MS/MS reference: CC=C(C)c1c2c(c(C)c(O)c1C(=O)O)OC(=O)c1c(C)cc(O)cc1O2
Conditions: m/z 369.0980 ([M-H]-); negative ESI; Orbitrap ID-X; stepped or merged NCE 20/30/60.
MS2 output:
- big peaks, >30%: 281.117 [C18H17O3-] 325.106 [C19H17O5-] 369.096 [C20H17O7-]
- mid-size peaks, 5-30%: 105.034 [C7H5O-] 123.045 [C7H7O2-] 131.087 145.066 [C10H9O-] 149.024 [C8H5O3-] 213.055 [C13H9O3-] 251.070 265.086 [C17H13O3-] 266.094 [C17H14O3-] 269.081 279.101 [C18H15O3-]
